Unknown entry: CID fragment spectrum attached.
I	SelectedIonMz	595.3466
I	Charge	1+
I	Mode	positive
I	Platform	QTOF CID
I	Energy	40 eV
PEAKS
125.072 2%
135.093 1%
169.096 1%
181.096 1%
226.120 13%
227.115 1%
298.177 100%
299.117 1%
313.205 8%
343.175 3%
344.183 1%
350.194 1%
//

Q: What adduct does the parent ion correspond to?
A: [2M+H]+
Q: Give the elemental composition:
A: C14H23N3O4
Q: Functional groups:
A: amide; alcohol
Q: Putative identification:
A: (2R)-2-hydroxy-3-methyl-1-(3-{[5-(propan-2-yl)-1,3,4-oxadiazol-2-yl]methoxy}azetidin-1-yl)butan-1-one
Q: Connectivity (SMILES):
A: CC(C)c1nnc(COC2CN(C(=O)C(O)C(C)C)C2)o1
